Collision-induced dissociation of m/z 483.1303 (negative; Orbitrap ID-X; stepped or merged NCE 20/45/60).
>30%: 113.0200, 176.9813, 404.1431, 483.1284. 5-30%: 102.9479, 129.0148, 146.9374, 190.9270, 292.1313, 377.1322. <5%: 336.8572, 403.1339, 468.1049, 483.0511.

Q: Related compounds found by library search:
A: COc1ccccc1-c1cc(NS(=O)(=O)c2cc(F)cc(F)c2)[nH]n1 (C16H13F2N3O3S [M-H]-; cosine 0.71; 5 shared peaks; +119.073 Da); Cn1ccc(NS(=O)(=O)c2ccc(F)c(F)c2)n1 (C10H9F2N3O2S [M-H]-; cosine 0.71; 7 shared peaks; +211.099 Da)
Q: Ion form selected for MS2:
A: [M-H]-
Q: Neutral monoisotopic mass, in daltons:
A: 484.1381
Q: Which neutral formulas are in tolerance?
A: C24H22F2N4O3S (-1.0 ppm), C17H22FN8O6P (-1.7 ppm), C19H25F4N2O6P (-2.2 ppm), C25H23F2N2O4P (+2.5 ppm), C15H22F6N4O7 (-3.5 ppm); 212 CHNOPSFCl formulas within 5 ppm
Q: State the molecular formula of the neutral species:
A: C24H22F2N4O3S
Q: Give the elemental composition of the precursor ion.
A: C24H21F2N4O3S-
Q: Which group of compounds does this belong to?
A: Organoheterocyclic compounds > Benzimidazoles > Phenylbenzimidazoles
Q: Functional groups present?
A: amide; aniline nitrogen; sulfonamide; benzene ring; imidazole; aryl fluoride
Q: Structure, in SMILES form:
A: c1c(F)cc(F)cc1S(=O)(=O)Nc1ccc2c(c1)nc(-c1ccc(C(=O)NC(C)C)cc1)n2C
Q: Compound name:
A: 4-[5-(3,5-DIFLUOROBENZENESULFONAMIDO)-1-METHYL-1H-1,3-BENZODIAZOL-2-YL]-N-(PROPAN-2-YL)BENZAMIDE
